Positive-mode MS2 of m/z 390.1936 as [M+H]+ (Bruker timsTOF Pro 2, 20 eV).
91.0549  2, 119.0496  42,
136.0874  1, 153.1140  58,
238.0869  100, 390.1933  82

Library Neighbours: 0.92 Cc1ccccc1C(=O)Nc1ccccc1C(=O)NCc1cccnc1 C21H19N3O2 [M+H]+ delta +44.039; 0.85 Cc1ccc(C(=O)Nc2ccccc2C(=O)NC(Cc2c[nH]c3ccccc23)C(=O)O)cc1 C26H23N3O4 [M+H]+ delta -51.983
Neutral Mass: 389.1852
Formula: C22H23N5O2
Smiles: Cc1cccc(C(=O)Nc2ccccc2C(=O)NC2CCc3nc(C)nn3C2)c1
